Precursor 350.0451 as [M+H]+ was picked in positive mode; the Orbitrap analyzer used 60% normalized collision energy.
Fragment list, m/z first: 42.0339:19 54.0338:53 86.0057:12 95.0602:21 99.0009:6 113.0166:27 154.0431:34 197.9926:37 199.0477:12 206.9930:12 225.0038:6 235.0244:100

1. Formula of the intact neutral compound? C12H11ClF3N5S
2. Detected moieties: aniline nitrogen; pyridine; trifluoromethyl; aryl chloride
3. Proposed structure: c1(N2CC(Nc3ncc(C(F)(F)F)cc3Cl)C2)nnc(C)s1
